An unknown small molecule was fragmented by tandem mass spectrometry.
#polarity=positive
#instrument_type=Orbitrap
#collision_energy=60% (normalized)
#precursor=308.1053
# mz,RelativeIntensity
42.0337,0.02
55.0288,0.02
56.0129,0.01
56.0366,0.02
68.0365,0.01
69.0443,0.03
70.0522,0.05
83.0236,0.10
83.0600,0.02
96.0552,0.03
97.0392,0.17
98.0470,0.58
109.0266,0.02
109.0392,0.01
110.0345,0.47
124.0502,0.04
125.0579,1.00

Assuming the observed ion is [M+H]+, M is 308.1053 - 1.0073 = 307.0980 Da.
Taking C14H17N3O3S from the 24 candidates at 5 ppm (-3.4 ppm error, RDBE 8).
Observed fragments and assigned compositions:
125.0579 C5H7N3O+, loss of C9H11O2S
124.0502 C5H6N3O+, loss of C9H12O2S
110.0345 C4H4N3O+, loss of C10H14O2S
97.0392 C4H5N2O+, loss of C10H13NO2S
69.0443 C3H5N2+, loss of C11H13NO3S
Candidate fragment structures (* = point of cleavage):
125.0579 *Nc1cnc(OC)nc1
124.0502 *Nc1cnc(OC)nc1
110.0345 *Nc1cnc(O*)nc1
97.0392 *Oc1ncc(*)cn1
Conclusion: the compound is COc1ncc(NS(=O)(=O)c2c(C)cc(C)cc2C)cn1, formula C14H17N3O3S.
